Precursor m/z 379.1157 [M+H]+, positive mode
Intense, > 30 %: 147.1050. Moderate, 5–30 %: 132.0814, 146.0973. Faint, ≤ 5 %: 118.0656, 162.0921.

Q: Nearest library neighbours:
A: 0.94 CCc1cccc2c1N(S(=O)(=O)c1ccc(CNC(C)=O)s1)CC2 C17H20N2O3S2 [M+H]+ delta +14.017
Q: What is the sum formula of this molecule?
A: C18H22N2O3S2
Q: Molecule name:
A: N-(2-{5-[(7-ethyl-2,3-dihydro-1H-indol-1-yl)sulfonyl]thiophen-2-yl}ethyl)acetamide
Q: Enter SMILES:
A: c1cc(CC)c2c(c1)CCN2S(=O)(=O)c1ccc(CCNC(C)=O)s1
Q: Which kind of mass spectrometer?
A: Bruker timsTOF Pro 2
Q: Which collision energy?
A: 40 eV
Q: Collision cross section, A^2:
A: 190.8
